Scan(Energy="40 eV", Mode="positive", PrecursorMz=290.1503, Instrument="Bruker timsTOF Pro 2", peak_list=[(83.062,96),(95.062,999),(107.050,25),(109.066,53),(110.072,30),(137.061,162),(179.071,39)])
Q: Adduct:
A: [M+H]+
Q: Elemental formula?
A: C15H19N3O3
Q: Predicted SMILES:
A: COc1ccc(OCCC(=O)NCc2c[nH]nc2C)cc1
